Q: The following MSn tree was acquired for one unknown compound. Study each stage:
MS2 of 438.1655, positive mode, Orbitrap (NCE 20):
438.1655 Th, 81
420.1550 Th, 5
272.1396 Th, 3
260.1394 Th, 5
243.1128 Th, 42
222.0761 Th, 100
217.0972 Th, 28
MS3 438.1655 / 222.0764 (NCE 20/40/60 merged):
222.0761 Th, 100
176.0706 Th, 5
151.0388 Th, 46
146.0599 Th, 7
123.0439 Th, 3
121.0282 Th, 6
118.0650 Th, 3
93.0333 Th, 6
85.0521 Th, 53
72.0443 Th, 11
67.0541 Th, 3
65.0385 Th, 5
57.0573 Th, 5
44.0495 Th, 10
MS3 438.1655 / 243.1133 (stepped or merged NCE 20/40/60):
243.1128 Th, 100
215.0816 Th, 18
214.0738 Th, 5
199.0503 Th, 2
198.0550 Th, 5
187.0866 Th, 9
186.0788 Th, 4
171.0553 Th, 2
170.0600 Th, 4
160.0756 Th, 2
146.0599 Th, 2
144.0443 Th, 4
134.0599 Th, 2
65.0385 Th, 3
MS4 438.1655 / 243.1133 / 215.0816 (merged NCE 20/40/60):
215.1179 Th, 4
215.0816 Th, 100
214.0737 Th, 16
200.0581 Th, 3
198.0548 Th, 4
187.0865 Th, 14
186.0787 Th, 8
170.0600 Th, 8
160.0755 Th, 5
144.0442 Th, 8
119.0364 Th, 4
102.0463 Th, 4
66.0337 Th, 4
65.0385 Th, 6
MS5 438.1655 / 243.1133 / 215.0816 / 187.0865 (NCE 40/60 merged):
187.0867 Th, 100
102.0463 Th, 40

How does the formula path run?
C23H24N3O6+, minus C12H12N2O2 gives C11H12NO4+
C23H24N3O6+, minus C9H9NO4 gives C14H15N2O2+, minus C2H4 gives C12H11N2O2+, minus CO gives C11H11N2O+
Question: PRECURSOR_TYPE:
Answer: [M+H]+
Question: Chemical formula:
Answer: C23H23N3O6
Question: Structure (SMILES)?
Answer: CCOc1ccc(-c2ccc(=O)n(CCNC(=O)COc3ccc4c(c3)OCO4)n2)cc1
